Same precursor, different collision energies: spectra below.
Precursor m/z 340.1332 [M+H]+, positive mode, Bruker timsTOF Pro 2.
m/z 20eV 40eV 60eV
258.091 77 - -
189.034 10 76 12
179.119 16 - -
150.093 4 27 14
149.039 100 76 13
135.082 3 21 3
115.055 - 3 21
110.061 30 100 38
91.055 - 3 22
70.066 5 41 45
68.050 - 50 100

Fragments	258.091 C10H16N3O3S+; 150.093 C9H12NO+; 135.082 C9H11O+; 115.055 C9H7+; 110.061 C6H8NO+; 91.055 C7H7+; 70.066 C4H8N+; 68.050 C4H6N+
Formula	C15H21N3O4S
Smiles	Cc1ccc(C2CCCN2S(=O)(=O)NCc2c(C)noc2C)o1
Name	N-[(3,5-dimethyl-1,2-oxazol-4-yl)methyl]-2-(5-methylfuran-2-yl)pyrrolidine-1-sulfonamide
